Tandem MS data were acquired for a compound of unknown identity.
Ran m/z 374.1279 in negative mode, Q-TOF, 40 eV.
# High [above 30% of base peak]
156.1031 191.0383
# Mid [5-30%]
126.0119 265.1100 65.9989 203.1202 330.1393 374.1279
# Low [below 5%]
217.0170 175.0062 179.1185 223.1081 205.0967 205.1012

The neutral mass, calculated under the [M-H]- assumption, is 374.1279 + 1.0073 = 375.1352 Da.
A 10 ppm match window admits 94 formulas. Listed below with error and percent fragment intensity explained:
C19H22ClN3O3 +0.6 ppm, 100%
C11H22N9O2PS -0.8 ppm, 100%
C18H22N3O4P +1.0 ppm, 100%
C17H18FN5O4 +2.4 ppm, 100%
The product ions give C19H22ClN3O3 and C18H22N3O4P the same support; formula: C19H22ClN3O3 (+0.6 ppm, RDBE 10).
Subformula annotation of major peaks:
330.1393 C18H21ClN3O-, loss of carbon dioxide (CO2)
217.0170 C11H6ClN2O-, loss of C8H15NO2
191.0383 C10H8ClN2-, loss of C9H13NO3
175.0062 C9H4ClN2-, loss of C10H17NO3
156.1031 C8H14NO2-, loss of C11H7ClN2O
Rough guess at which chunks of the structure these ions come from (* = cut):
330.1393 *CCC1CCCN(C(=O)c2cnn(-c3cccc(Cl)c3)c2C)C1
217.0170 *C(=O)c1cnn(-c2cccc(Cl)c2)c1C
191.0383 *c1cnn(-c2cccc(Cl)c2)c1C
175.0062 *c1cnn(-c2cccc(Cl)c2)c1*
Identified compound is 3-{1-[1-(3-chlorophenyl)-5-methyl-1H-pyrazole-4-carbonyl]piperidin-3-yl}propanoic acid; C19H22ClN3O3; C1(CCC(=O)O)CCCN(C(=O)c2cnn(-c3cccc(Cl)c3)c2C)C1
